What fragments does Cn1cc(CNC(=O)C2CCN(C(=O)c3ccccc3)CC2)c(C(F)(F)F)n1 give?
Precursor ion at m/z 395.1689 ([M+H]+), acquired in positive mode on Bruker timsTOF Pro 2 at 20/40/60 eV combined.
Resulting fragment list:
# big peaks, >30%
395.170,163.048,105.034,77.039
# mid-size peaks, 5-30%
216.102,188.108,141.046
# small peaks, <5%
273.133,161.052
